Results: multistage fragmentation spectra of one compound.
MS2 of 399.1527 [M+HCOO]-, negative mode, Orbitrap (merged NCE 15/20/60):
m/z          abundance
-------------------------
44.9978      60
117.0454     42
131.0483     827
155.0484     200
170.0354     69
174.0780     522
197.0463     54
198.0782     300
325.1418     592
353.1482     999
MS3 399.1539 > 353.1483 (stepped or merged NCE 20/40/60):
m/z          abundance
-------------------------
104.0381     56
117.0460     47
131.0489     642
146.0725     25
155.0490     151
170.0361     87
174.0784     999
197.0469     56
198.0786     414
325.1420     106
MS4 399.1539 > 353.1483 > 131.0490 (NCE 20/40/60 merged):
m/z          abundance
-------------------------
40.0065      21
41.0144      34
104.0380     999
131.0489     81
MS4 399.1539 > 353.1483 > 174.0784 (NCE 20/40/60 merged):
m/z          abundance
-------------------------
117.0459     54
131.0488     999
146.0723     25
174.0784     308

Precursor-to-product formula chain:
C17H19N8O4- -(CH2O2)-> C16H17N8O2- -(C9H12N5O2)-> C7H5N3-
C17H19N8O4- -(CH2O2)-> C16H17N8O2- -(C8H9N3O2)-> C8H8N5-
1. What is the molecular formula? C16H18N8O2
2. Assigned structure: Cn1nnnc1-c1cccc(NC(=O)c2cn(CC3(C)COC3)nn2)c1
